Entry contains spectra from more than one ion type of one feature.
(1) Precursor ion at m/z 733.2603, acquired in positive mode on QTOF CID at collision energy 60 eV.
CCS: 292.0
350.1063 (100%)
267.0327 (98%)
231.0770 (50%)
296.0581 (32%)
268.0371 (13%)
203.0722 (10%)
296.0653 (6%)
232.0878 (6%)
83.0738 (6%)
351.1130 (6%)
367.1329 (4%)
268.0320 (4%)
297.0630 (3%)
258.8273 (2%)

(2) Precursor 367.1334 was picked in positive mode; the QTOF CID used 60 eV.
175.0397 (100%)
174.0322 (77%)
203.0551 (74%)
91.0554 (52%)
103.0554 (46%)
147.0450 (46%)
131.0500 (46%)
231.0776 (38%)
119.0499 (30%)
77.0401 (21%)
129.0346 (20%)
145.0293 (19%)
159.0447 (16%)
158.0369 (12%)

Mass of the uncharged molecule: 366.1265 from 733.2603 as [2M+H]+, 366.1261 from 367.1334 as [M+H]+.
Formula: C17H22N2O5S
Fragments: from the [M+H]+ precursor, 175.0397 C10H7O3+; 147.0450 C9H7O2+; 131.0500 C9H7O+; 103.0554 C8H7+; 77.0401 C6H5+
Smiles: CCOC(=O)c1oc2ccc(S(=O)(=O)N3CCCC(N)C3)cc2c1C
